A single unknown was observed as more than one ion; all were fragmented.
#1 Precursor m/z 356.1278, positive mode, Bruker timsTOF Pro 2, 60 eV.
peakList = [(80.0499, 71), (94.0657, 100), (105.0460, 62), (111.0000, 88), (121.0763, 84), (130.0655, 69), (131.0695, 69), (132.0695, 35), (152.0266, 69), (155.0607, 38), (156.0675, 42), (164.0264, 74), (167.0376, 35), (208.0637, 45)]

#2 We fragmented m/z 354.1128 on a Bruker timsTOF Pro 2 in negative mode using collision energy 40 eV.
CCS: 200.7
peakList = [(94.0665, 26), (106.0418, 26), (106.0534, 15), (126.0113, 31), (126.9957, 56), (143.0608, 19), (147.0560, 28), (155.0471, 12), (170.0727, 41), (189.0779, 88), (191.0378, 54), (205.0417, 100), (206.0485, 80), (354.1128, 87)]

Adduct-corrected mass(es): 355.1205 from 356.1278 as [M+H]+, 355.1201 from 354.1128 as [M-H]-.
Anyone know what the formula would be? C18H18ClN5O. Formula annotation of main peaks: from the [M+H]+ precursor, 208.0637 C10H11ClN3+; 121.0763 C7H9N2+; 111.0000 C6H4Cl+; 94.0657 C6H8N+; 80.0499 C5H6N+. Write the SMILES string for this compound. Cc1cc(NC(=O)C2CC2c2cnn(C)c2)nn1-c1cccc(Cl)c1. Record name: (1R,2R)-N-[1-(3-chlorophenyl)-5-methyl-1H-pyrazol-3-yl]-2-(1-methyl-1H-pyrazol-4-yl)cyclopropane-1-carboxamide.
